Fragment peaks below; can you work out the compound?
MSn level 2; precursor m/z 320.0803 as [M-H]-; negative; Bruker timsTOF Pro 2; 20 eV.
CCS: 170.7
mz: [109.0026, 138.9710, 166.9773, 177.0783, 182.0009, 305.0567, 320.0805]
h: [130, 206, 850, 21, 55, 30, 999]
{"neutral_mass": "321.0871", "precursor_ion": "C11H13F3N5OS-", "fragments": "305.0567 C10H10F3N5OS-, 182.0009 C4H3F3N3S-", "neutral_losses": "CH3 (a methyl radical) to 305.0567", "formula": "C11H14F3N5OS", "rdbe": "6", "groups": "methoxy, aniline nitrogen, pyrazole, trifluoromethyl", "smiles": "CCc1nn(C)c(OC)c1CNc1nnc(C(F)(F)F)s1"}
